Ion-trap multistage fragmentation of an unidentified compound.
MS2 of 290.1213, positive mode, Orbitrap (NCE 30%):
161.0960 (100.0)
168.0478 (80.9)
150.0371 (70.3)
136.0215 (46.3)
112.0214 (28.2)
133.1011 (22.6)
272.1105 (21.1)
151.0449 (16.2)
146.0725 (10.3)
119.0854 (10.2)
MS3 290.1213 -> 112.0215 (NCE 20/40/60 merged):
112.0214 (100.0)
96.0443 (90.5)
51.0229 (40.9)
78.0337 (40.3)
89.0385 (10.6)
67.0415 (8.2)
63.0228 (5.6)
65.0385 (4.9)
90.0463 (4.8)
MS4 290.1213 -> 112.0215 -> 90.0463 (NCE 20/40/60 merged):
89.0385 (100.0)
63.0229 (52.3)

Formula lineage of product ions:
C16H20NO2S+ -(C11H14O2)-> C5H6NS+
1. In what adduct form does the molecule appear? [M+H]+
2. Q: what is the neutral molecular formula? C16H19NO2S
3. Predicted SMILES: Cc1cccc(C)c1OCC(O)CSc1ccccn1
